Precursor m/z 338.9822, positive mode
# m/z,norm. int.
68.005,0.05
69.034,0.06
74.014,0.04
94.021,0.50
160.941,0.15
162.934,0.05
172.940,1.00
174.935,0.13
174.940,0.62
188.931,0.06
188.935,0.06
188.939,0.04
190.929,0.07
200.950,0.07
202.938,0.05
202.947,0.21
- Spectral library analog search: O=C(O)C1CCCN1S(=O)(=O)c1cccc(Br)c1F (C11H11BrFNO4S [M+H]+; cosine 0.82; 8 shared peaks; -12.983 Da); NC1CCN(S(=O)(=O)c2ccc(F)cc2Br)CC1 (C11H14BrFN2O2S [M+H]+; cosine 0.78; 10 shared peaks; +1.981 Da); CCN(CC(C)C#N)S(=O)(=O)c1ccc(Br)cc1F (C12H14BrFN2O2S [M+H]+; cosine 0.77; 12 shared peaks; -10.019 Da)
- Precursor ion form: [M+H]+
- Which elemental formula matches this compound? C10H12BrFN2O3S
- What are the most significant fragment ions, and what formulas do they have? 172.940 C6H3BrF+, 94.021 C6H3F+, 74.014 C6H2+, 69.034 C4H5O+
- Molecular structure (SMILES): CC(C)(NS(=O)(=O)c1ccc(F)cc1Br)C(N)=O
- Instrument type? Bruker timsTOF Pro 2
- Energy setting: 60 eV
- Collision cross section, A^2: 165.2
